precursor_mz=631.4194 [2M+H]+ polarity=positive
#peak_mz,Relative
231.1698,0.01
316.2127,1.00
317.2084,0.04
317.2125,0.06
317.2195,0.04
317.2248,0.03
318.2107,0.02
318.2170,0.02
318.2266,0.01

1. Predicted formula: C17H25N5O
2. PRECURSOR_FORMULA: C34H51N10O2+
3. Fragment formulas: 316.2127 C17H26N5O+
4. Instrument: Bruker timsTOF Pro 2
5. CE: 40 eV
6. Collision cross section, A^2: 247.3
